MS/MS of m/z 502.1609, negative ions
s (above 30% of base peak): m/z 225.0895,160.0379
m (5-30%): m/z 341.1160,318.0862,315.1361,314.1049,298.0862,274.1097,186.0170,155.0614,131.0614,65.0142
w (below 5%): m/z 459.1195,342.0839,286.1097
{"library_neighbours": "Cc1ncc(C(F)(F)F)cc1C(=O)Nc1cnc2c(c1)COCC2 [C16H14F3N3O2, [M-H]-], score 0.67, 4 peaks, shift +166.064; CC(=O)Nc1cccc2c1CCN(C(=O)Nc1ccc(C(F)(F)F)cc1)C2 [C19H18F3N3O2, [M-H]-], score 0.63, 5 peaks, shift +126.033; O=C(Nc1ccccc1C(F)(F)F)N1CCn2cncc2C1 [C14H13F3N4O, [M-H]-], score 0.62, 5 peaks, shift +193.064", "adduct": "[M-H]-", "formula": "C26H20F3N7O", "fragments": "459.1195 C24H14F3N6O-; 315.1361 C18H15N6-; 314.1049 C18H12N5O-; 286.1097 C17H12N5-; 225.0895 C11H9N6-; 186.0170 C8H3F3NO-; 160.0379 C7H5F3N-; 131.0614 C8H7N2-", "class": "Anilides", "smiles": "Cc1ccc(C(=O)Nc2cccc(C(F)(F)F)c2)cc1Nc1nc(-c2cccnc2)nc2c1cnn2C", "name": "NVP-BHG712", "instrument": "Orbitrap ID-X", "collision_energy": "NCE 60%"}
